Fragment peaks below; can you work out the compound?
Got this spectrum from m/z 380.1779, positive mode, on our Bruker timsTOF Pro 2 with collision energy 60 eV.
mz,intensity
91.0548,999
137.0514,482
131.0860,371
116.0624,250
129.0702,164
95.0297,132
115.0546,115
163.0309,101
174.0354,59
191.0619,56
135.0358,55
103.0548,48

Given [M+H]+, one obtains M = 380.1779 - 1.0073 = 379.1706 Da.
Taking C22H22FN3O2 from the 77 candidates at 10 ppm (+2.7 ppm error, RDBE 13).
Proposed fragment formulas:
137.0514 C7H6FN2+, loss of C15H17NO2
131.0860 C10H11+, loss of C12H12FN3O2
129.0702 C10H9+, loss of C12H14FN3O2
95.0297 C6H4F+, loss of C16H19N3O2
91.0548 C7H7+, loss of C15H16FN3O2; benzyl/tropylium
The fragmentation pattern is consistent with O=C(CCCc1nc(-c2ccc(F)cc2)no1)N1CCC1Cc1ccccc1, formula C22H22FN3O2.
